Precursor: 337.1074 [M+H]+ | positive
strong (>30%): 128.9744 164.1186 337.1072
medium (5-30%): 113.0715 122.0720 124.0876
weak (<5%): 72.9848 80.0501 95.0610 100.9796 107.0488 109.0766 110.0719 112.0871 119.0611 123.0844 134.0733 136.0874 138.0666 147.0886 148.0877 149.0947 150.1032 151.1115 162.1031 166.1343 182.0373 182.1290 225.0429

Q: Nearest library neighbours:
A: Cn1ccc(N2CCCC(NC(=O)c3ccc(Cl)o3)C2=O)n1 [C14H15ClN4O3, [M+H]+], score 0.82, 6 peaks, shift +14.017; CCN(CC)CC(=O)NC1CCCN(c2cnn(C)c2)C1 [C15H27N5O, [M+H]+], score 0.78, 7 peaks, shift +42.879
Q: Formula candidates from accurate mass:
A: C15H17ClN4O3 (+3.6 ppm), C13H19ClF2N4S (+4.2 ppm), C13H21O8P (+8.1 ppm); 94 CHNOPSFCl formulas within 10 ppm
Q: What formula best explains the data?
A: C15H17ClN4O3
Q: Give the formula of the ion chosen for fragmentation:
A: C15H18ClN4O3+
Q: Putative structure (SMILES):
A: Cc1cc(N2CCCC(NC(=O)c3ccc(Cl)o3)C2=O)n(C)n1
Q: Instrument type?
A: Bruker timsTOF Pro 2
Q: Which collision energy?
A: 20/40/60 eV combined
